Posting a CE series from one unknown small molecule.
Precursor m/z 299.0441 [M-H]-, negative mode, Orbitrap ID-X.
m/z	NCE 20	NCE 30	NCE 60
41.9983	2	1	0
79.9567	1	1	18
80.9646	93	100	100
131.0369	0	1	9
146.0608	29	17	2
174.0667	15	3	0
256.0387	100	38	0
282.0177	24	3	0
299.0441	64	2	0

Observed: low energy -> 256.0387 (C9H10N3O4S-) base peak; high energy -> 80.9646 (HO3S-) base peak.
{"fragments": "282.0177 C10H8N3O5S-, 256.0387 C9H10N3O4S-, 174.0667 C9H8N3O-, 146.0608 C9H8NO-, 80.9646 HO3S-, 79.9567 O3S-", "formula": "C10H12N4O5S", "smiles": "CN1c2cc(O)c(N=NC(N)=O)cc2CC1S(=O)(=O)O", "name": "Carbazochrome sulfonic acid"}
